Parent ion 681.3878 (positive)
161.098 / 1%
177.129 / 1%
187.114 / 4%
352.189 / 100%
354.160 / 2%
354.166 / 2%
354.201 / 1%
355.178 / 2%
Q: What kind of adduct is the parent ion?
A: [2M+Na]+
Q: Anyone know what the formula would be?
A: C20H27NO3
Q: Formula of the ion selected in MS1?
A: C40H54N2NaO6+
Q: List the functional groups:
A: amide, benzene ring
Q: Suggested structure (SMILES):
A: C(Oc1cc(C)ccc1CNC(=O)CC1C=CCC1)C1CCOC1
Q: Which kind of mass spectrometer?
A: Bruker timsTOF Pro 2
Q: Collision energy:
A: 60 eV
Q: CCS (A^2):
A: 258.3
